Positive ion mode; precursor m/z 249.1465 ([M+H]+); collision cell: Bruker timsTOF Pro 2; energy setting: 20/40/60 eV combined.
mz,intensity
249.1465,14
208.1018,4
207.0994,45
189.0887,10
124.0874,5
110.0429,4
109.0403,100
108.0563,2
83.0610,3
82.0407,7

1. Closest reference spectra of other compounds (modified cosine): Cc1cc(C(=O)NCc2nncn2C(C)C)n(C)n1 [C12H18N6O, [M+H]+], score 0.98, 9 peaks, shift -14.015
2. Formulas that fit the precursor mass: C8H17FN6O2 (-1.9 ppm), C11H16N6O (+2.7 ppm), C9H21N4O2P (-4.0 ppm); 11 CHNOPSFCl formulas within 10 ppm
3. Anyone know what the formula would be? C11H16N6O
4. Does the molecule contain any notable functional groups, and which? amide; pyrazole
5. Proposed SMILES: CC(C)n1ncnc1CNC(=O)c1ccnn1C
